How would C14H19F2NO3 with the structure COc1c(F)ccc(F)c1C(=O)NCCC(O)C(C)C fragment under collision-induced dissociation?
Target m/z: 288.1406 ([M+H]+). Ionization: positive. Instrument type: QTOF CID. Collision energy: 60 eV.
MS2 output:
mz 156.003 intens 100
mz 128.008 intens 51
mz 171.026 intens 21
mz 100.013 intens 16
mz 113.020 intens 8
mz 95.030 intens 7
mz 77.039 intens 5
mz 115.036 intens 3
